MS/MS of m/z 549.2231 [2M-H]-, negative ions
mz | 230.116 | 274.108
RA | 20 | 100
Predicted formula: C15H17NO4. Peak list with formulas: 274.108 C15H16NO4-. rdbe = 8. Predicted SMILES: O=C(Nc1ccc(C2CC2C(=O)O)cc1)C1CCOC1. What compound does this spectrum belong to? rac-(1R,2R)-2-[4-(oxolane-3-amido)phenyl]cyclopropane-1-carboxylic acid. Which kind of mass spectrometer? Bruker timsTOF Pro 2. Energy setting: 40 eV. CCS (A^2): 241.1.
